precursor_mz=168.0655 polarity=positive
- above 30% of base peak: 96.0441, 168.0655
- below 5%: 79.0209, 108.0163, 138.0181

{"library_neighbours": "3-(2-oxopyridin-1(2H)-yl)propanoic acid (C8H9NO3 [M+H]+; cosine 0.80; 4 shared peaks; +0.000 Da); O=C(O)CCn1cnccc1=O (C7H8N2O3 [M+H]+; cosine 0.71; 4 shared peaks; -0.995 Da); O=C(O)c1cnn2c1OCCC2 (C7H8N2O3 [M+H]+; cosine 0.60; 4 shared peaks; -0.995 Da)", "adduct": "[M+H]+", "candidate_formulas": "C8H9NO3 (-0.1 ppm), C6H11F2NS (+1.2 ppm)", "formula": "C8H9NO3", "rdbe": "5", "smiles": "CC(Oc1cccnc1)C(=O)O", "instrument": "Orbitrap ID-X", "collision_energy": "NCE 20%"}
